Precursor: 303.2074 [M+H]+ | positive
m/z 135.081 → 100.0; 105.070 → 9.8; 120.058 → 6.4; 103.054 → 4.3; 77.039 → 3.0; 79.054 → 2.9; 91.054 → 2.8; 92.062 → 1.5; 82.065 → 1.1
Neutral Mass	302.1994
Formula	C18H26N2O2
Fragments	135.081 C9H11O+, 120.058 C8H8O+, 105.070 C8H9+, 103.054 C8H7+, 77.039 C6H5+
Diagnostic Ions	91.054 = benzyl/tropylium; 77.039 = phenyl
Groups	amide, methoxy, tertiary amine, benzene ring, piperidine
Smiles	N1(Cc2ccc(C)c(OC)c2)CCC(NC(=O)C2CC2)CC1
Instrument	Bruker timsTOF Pro 2
Collision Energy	40 eV
Ccs	174.9
